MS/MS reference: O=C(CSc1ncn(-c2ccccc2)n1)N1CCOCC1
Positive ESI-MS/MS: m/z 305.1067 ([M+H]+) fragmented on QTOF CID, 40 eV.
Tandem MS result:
m/z 86.059/4  100.076/5  128.050/7  131.060/4  132.048/9  132.068/10  136.022/17  146.072/11  160.044/6  163.033/13  190.044/100  192.040/7  218.039/71  220.036/5.
Collision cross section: 169.7
